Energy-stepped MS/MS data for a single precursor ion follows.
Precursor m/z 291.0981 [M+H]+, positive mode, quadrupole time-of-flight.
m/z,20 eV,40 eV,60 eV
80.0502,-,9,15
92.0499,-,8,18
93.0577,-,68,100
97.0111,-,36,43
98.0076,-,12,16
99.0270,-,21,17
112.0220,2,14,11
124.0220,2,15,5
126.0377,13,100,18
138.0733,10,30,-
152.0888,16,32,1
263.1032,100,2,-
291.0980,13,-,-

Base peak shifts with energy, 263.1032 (C11H17F2N2OS+) first, then 93.0577 (C6H7N+) at the top of the ramp.
{"fragments": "263.1032 C11H17F2N2OS+; 152.0888 C6H12F2NO+; 138.0733 C5H10F2NO+; 126.0377 C6H8NS+; 124.0220 C6H6NS+; 112.0220 C5H6NS+; 97.0111 C5H5S+; 93.0577 C6H7N+", "formula": "C12H16F2N2O2S", "smiles": "O=C1CN(CCOCC(F)F)CCN1c1cccs1"}
